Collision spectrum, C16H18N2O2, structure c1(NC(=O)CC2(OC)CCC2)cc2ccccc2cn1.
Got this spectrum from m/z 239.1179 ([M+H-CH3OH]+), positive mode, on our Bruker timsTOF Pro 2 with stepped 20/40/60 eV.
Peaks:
(77.039 93); (95.049 117); (101.039 176); (128.050 1000); (145.077 270); (171.055 502); (221.107 594); (239.118 382)
CCS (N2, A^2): 153.9
